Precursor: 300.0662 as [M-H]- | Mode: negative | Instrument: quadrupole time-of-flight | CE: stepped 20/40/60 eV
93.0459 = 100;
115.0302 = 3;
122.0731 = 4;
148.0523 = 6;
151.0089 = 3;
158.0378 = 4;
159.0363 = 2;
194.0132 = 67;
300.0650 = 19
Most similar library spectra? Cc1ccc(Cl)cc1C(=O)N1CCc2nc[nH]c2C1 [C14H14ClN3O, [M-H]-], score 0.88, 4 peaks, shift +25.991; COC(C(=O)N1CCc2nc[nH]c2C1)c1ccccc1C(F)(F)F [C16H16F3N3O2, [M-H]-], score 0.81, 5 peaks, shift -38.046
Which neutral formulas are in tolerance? C14H12ClN5O (+1.5 ppm), C11H13ClFN5O2 (-2.3 ppm), C15H7N7O (+7.5 ppm), C9H9F6N5 (-9.1 ppm), C17H8FN5 (-9.6 ppm); 53 CHNOPSFCl formulas within 10 ppm
Give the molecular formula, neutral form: C14H12ClN5O
Can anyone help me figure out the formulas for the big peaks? 194.0132 C8H5ClN3O-, 148.0523 C7H6N3O-, 93.0459 C5H5N2-
The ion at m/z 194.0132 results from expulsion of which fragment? C6H6N2
What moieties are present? amide; pyridine; imidazole; pyrazole; aryl chloride
Structure, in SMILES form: O=C(c1cnn2cccc(Cl)c12)N1CCc2nc[nH]c2C1
